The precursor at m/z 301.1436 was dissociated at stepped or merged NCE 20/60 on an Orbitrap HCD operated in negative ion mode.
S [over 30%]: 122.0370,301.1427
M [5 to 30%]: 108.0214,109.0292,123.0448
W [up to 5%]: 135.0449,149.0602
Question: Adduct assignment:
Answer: [M-H]-
Question: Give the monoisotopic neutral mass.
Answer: 302.1518
Question: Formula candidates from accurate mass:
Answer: C12H23N4O3P (+0.3 ppm), C8H20F2N6O4 (-1.8 ppm), C18H22O4 (-3.1 ppm), C9H24FN4O4P (-3.5 ppm); 12 CHNOPSFCl formulas within 5 ppm
Question: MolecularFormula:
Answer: C18H22O4
Question: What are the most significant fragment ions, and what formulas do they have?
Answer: 122.0370 C7H6O2-; 109.0292 C6H5O2-; 108.0214 C6H4O2-
Question: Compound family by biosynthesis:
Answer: Shikimates and Phenylpropanoids; Lignans
Question: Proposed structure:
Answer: CC(Cc1ccc(O)c(O)c1)C(C)Cc1ccc(O)c(O)c1
Question: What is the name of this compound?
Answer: Masoprocol
